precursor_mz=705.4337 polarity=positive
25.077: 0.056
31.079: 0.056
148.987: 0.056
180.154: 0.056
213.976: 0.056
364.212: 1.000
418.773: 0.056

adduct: [2M+Na]+
formula: C19H27N5O
precursor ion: C38H54N10NaO2+
fragments: 364.212 C19H27N5NaO+
instrument: Bruker timsTOF Pro 2
collision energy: 40 eV
ccs: 260.9
